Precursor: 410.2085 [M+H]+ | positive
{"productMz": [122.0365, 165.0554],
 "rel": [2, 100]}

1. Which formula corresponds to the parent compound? C23H27N3O4
2. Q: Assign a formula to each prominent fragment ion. 165.0554 C9H9O3+
3. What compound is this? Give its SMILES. c1(OC)cc(OC)ccc1C(=O)N1CCN(C2CCc3ccccc3NC2=O)CC1
4. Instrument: Bruker timsTOF Pro 2
5. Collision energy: 40 eV
6. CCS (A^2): 204.3
